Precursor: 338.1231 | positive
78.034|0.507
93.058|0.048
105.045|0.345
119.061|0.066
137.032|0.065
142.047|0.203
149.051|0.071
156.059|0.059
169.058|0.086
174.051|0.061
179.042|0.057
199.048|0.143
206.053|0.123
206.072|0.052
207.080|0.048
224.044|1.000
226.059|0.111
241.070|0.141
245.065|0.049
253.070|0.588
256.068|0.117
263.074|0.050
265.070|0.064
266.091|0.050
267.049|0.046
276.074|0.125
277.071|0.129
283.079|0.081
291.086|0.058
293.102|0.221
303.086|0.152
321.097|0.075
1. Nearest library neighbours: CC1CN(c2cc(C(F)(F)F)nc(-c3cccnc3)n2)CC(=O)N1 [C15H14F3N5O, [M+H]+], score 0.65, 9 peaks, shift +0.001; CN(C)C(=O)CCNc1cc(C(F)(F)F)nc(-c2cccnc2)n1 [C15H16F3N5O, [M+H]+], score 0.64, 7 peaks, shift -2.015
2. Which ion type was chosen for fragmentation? [M+H]+
3. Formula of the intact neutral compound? C15H14F3N5O
4. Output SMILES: NC(=O)C1CCN(c2cc(C(F)(F)F)nc(-c3ccccn3)n2)C1
5. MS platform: Bruker timsTOF Pro 2
6. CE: 60 eV
7. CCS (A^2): 175.3
